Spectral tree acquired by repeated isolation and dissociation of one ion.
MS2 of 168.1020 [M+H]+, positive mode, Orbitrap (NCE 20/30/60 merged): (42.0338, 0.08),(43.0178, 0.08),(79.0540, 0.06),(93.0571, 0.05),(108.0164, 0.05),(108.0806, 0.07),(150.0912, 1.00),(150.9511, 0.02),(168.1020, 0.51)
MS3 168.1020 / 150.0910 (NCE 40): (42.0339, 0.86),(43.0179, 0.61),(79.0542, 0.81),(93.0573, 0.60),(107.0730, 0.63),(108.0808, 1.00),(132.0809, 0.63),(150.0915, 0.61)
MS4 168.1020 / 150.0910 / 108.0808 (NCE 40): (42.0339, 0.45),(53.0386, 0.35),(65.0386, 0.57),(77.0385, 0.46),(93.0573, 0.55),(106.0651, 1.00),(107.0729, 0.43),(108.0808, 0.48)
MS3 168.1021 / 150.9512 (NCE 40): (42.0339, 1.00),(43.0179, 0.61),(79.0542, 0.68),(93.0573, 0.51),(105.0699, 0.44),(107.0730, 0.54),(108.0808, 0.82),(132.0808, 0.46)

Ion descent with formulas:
C9H14NO2+, minus H2O gives C9H12NO+, minus C2H2O gives C7H10N+
{"formula": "C9H13NO2", "class": "Organoheterocyclic compounds > Pyridines and derivatives > Hydropyridines", "smiles": "CC(=O)C1=C(C)NC(C)CC1=O"}
